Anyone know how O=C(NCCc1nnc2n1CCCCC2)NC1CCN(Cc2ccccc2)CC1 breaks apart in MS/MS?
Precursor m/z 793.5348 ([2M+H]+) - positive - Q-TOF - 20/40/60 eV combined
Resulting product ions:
[397.2715   100 / 207.1246   30 / 191.1542   10 / 181.1448   61]
